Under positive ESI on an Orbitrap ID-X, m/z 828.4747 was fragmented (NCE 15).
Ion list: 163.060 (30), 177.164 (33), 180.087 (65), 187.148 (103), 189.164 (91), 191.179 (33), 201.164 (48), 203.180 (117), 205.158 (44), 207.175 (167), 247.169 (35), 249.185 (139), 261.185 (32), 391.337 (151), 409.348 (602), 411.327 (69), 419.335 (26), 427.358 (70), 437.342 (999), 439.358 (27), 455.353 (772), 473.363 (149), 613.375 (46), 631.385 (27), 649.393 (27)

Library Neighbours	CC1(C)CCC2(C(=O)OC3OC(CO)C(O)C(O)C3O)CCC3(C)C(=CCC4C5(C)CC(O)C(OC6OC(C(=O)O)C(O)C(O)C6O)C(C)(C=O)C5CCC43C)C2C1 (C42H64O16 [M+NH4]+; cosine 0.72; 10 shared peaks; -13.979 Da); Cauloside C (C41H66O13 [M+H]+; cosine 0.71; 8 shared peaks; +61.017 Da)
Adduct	[M+NH4]+
Formula	C42H66O15
Fragments	473.363 C30H49O4+; 455.353 C30H47O3+; 437.342 C30H45O2+; 409.348 C29H45O+; 391.337 C29H43+; 249.185 C16H25O2+; 207.175 C14H23O+; 203.180 C15H23+
Class	Terpene glycosides
Np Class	Terpenoids / Triterpenoids / Oleanane triterpenoids
Smiles	CC1(C)CCC2(C(=O)OC3OC(CO)C(O)C(O)C3O)CCC3(C)C(=CCC4C5(C)CC(O)C(OC6OC(C(=O)O)C(O)C(O)C6O)C(C)(C)C5CCC43C)C2C1
Reported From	Galium rivale
